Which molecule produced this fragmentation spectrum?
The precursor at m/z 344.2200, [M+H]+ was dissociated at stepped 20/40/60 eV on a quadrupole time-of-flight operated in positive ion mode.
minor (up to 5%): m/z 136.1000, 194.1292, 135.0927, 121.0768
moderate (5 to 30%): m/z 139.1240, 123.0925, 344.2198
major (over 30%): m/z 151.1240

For [M+H]+ the neutral molecule weighs 344.2200 - 1.0073 = 343.2127.
Of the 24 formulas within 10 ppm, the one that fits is C17H25N7O (+1.9 ppm, RDBE 9).
Here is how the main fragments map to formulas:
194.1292 C10H16N3O+, loss of C7H10N4
151.1240 C9H15N2+, loss of C8H11N5O
139.1240 C8H15N2+, loss of C9H11N5O
136.1000 C8H12N2+, loss of C9H14N5O
123.0925 C7H11N2+, loss of C10H15N5O
Everything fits CCc1nn(C)c(CC)c1CNC(=O)Nc1nn(C(C)C)cc1C#N, a C17H25N7O molecule.
